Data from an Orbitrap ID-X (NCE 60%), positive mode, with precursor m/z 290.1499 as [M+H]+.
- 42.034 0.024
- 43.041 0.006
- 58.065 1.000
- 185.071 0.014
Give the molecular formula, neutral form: C15H19N3O3
Composition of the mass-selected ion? C15H20N3O3+
Peaks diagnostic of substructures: 58.065 = dimethyliminium
Structure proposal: O(C)C(=O)c1c(NC(=O)CN(C)C)c2ccccc2n1C
